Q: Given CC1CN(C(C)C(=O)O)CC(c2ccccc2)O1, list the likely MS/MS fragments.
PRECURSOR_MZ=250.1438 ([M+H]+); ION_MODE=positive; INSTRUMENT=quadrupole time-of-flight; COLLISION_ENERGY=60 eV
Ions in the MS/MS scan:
77.039|31(C6H5+) 79.055|10(C6H7+) 89.040|4(C7H5+) 90.047|7(C7H6+) 91.055|47(C7H7+) 103.055|61(C8H7+) 105.071|24(C8H9+) 115.055|37(C9H7+) 117.059|76(C8H7N+) 119.073|6(C8H9N+) 127.055|11(C10H7+) 128.063|24(C10H8+) 130.066|100(C9H8N+) 132.081|19(C9H10N+) 143.074|6(C10H9N+) 144.081|10(C10H10N+)
CCS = 160.7
